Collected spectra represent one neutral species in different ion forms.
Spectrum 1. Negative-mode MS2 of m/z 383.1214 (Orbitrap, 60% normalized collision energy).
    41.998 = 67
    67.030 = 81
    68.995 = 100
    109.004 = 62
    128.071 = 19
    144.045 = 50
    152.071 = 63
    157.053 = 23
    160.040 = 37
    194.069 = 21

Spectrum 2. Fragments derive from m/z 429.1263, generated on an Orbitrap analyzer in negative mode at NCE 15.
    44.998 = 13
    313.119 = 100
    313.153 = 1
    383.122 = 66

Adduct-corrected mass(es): 384.1287 from 383.1214 as [M-H]-, 384.1281 from 429.1263 as [M+HCOO]-.
{"formula": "C18H19F3N2O4", "fragments": "from the [M+HCOO]- precursor, 383.122 C18H18F3N2O4-; 313.119 C17H17N2O4-", "smiles": "O=C(NCC(O)(c1ccccc1)C(F)(F)F)c1coc(C2CCOCC2)n1"}
